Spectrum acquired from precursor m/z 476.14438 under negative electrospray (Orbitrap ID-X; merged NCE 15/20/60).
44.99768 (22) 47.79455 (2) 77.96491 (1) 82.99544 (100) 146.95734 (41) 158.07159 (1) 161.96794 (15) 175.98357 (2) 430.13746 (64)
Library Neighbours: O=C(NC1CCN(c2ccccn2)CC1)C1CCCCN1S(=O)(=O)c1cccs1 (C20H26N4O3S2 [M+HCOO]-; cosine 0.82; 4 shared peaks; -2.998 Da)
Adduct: [M+HCOO]-
Candidate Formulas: C10H23F5N7O4P (-1.7 ppm), C17H24ClF2N7S (-2.0 ppm), C20H25N5O2S2 (+2.8 ppm), C12H26F4N3O7P (+4.0 ppm), C20H17F4N7 (-4.6 ppm); 91 CHNOPSFCl formulas within 5 ppm
Formula: C20H25N5O2S2
Precursor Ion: C21H26N5O4S2-
Fragments: 430.13746 C20H24N5O2S2-; 146.95734 C4H3O2S2-; 82.99544 C4H3S-
Rdbe: 11
Name: (Chimeric precursor selection)
Smiles: O=S(=O)(c1cccs1)N1CCCC2(C1)Nc1cccnc1N=C2NC1CCCC1
